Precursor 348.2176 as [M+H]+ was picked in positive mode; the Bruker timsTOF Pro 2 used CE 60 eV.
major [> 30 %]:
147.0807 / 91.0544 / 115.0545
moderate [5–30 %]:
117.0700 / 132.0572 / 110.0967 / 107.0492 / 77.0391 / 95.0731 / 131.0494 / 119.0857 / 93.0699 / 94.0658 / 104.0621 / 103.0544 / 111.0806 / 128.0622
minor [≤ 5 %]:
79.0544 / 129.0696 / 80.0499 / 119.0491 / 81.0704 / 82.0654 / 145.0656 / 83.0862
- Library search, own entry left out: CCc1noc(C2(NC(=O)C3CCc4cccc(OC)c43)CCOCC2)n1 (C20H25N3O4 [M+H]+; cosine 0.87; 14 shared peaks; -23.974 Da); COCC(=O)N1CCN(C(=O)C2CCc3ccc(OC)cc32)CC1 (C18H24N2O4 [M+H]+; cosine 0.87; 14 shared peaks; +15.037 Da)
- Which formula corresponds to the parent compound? C20H29NO4
- Compound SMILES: CCOC1CC(CO)(NC(=O)C2CCc3ccc(OC)cc32)C1(C)C
